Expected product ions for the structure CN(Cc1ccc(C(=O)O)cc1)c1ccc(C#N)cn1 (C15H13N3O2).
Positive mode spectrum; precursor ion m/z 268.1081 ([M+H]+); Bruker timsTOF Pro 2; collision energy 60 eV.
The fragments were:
107.0497   100 C7H7O+
77.0395   66 C6H5+
79.0552   10 C6H7+
135.0447   4 C8H7O2+
89.0392   4 C7H5+
103.0297   2 C6H3N2+
CCS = 166.9
